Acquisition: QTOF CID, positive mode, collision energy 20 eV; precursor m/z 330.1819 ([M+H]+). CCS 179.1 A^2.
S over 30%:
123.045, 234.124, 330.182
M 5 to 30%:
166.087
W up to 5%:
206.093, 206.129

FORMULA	C18H23N3O3
SMILES	CCOc1cccc(N2CCN(C(=O)c3oc(C)cc3C)CC2)n1
NAME	1-(3,5-dimethylfuran-2-carbonyl)-4-(6-ethoxypyridin-2-yl)piperazine
